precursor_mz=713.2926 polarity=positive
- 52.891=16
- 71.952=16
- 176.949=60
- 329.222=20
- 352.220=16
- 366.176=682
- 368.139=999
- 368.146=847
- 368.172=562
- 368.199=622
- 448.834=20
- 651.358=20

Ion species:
[2M+Na]+
Neutral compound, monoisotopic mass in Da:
345.1511
Formula:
C18H23N3O2S
Which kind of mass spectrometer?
Bruker timsTOF Pro 2
Energy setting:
60 eV
CCS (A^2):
275.6
